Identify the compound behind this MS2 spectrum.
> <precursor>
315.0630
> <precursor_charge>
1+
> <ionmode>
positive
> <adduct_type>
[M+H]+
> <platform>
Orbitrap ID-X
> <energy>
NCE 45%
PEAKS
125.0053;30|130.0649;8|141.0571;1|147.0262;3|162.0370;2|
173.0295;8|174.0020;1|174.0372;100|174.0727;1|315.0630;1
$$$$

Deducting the [M+H]+ adduct from the precursor gives 315.0630 - 1.0073 = 314.0557 Da.
Note: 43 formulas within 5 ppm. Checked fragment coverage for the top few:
C13H15FN2O2S2 -0.6 ppm, 100%
C11H9F3N6S -1.4 ppm, 80%
C10H13F3N2O4S +2.9 ppm, 91%
C16H14N2OS2 +3.1 ppm, 99%
Result: C16H14N2OS2 (+3.1 ppm, RDBE 11). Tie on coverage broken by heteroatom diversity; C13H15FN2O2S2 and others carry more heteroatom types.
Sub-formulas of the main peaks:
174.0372 C10H8NS+, loss of C6H7NOS
173.0295 C10H7NS+, loss of C6H8NOS
125.0053 C6H5OS+, loss of C10H10N2S
These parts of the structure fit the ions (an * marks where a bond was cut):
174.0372 *Cc1cccnc1-c1cccs1
173.0295 *Cc1cccnc1-c1cccs1
125.0053 *C(=O)c1cc(C)cs1
The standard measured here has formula C16H14N2OS2 and structure Cc1csc(C(=O)NCc2cccnc2-c2cccs2)c1.
Some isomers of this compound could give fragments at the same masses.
